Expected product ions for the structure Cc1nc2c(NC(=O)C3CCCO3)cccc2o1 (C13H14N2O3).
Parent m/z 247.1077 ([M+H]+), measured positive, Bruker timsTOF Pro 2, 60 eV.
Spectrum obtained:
71.049:22[C4H7O+] 78.034:38[C5H4N+] 80.050:85[C5H6N+] 90.034:75[C6H4N+] 104.050:55[C7H6N+] 106.031:93 118.029:27[C7H4NO+] 119.062:100[C7H7N2+] 132.045:30[C8H6NO+] 147.056:28[C8H7N2O+] 149.071:22[C8H9N2O+] 159.055:64[C9H7N2O+]
